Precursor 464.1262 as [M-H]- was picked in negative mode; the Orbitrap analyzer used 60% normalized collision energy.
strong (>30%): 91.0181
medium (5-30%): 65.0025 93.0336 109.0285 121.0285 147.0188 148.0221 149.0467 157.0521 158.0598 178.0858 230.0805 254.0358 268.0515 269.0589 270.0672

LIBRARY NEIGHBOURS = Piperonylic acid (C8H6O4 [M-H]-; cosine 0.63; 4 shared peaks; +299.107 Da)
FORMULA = C26H24ClNO5
SMILES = CCOC(=O)C1=C(C)NC2=C(C(=O)CC(c3ccc(Cl)cc3)C2)C1c1ccc2c(c1)OCO2
NAME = ethyl 4-(1,3-benzodioxol-5-yl)-7-(4-chlorophenyl)-2-methyl-5-oxo-1,4,5,6,7,8-hexahydro-3-quinolinecarboxylate
